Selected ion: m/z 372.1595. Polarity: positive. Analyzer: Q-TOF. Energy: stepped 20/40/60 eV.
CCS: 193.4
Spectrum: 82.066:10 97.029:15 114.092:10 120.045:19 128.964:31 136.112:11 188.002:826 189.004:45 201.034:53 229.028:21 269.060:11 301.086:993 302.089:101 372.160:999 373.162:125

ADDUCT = [M+H]+
FORMULA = C16H25N3O5S
SMILES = COC1CC(CN2CCCC2)N(C(=O)c2cc(S(N)(=O)=O)oc2C)C1
